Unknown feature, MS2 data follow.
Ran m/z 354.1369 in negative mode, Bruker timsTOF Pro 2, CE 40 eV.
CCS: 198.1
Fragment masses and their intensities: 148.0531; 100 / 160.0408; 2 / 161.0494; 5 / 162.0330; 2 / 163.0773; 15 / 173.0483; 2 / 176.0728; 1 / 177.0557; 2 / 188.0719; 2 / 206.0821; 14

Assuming [M-H]-, what neutral mass results? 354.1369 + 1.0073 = 355.1442 Da.
Note: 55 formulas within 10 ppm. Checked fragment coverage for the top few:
C18H18FN5O2 -0.8 ppm, 100%
C17H22FNO6 +3.0 ppm, 100%
C17H25NO5S -3.3 ppm, 100%
C20H21NO5 +6.2 ppm, 100%
Result: C20H21NO5 (+6.2 ppm, RDBE 11). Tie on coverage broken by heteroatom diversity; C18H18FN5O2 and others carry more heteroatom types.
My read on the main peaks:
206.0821 C11H12NO3-, loss of C9H8O2
163.0773 C10H11O2-, loss of C10H9NO3
161.0494 C9H7NO2-, loss of C11H13O3
148.0531 C9H8O2-, loss of C11H12NO3
On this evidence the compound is 3-[(6-methoxy-3,4-dihydro-2H-1-benzopyran-3-yl)formamido]-2-phenylpropanoic acid (C20H21NO5), SMILES COc1ccc2c(c1)CC(C(=O)NCC(C(=O)O)c1ccccc1)CO2.
